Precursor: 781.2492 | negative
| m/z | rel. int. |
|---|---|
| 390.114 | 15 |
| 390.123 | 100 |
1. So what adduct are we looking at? [2M-H]-
2. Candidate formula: C19H22ClN3O4
3. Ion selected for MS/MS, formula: C38H43Cl2N6O8-
4. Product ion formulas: 390.123 C19H21ClN3O4-
5. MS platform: Bruker timsTOF Pro 2
6. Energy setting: 20 eV
7. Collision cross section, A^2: 265.6
